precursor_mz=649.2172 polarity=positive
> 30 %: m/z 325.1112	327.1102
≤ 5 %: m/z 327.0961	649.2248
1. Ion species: [2M+H]+
2. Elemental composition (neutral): C16H18ClFN2O2
3. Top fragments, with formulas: 325.1112 C16H19ClFN2O2+
4. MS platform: Bruker timsTOF Pro 2
5. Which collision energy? 20 eV
6. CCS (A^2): 235.0
